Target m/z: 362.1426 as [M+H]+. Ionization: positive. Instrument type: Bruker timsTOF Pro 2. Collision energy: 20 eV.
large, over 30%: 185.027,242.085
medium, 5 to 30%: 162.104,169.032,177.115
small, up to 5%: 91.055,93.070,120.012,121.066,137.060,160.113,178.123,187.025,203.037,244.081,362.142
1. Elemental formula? C19H23NO4S
2. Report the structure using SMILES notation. N1(S(=O)(=O)c2cc(C)ccc2OC)CC(C)OCC1c1ccccc1
